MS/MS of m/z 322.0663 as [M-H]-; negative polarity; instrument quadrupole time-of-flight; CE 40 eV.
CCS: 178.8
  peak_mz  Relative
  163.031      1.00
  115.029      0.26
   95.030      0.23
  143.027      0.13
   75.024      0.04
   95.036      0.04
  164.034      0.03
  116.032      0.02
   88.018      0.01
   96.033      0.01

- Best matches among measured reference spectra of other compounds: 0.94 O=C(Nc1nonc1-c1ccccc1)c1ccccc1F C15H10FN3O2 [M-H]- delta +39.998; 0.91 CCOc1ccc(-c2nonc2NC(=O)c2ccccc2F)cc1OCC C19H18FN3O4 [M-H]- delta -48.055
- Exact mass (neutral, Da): 323.0740
- Neutral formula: C14H14FN3O3S
- Major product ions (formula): 163.031 C8H4FN2O-, 115.029 C7H3N2-, 95.030 C6H4F-, 75.024 C6H3-
- Structure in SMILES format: OC1(C(=O)NCc2noc(-c3ccccc3F)n2)CCSC1
